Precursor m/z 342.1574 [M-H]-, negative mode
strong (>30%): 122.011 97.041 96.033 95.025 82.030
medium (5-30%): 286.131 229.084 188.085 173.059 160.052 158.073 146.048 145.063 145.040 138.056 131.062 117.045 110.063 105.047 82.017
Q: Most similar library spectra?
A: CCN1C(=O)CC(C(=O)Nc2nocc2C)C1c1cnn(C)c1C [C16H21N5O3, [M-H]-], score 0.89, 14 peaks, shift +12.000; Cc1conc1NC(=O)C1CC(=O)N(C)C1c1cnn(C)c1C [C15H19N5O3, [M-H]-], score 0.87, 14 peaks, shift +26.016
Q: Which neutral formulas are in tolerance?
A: C17H21N5O3 (+0.7 ppm), C11H22N9O2P (+3.7 ppm), C12H21F4N5O2 (+4.5 ppm), C10H26FN7OS2 (+6.6 ppm); 43 CHNOPSFCl formulas within 10 ppm
Q: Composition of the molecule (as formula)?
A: C17H21N5O3
Q: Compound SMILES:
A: Cc1conc1NC(=O)C1CC(=O)N(C2CC2)C1c1cnn(C)c1C
Q: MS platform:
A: Bruker timsTOF Pro 2
Q: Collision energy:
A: 60 eV
Q: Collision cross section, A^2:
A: 184.4
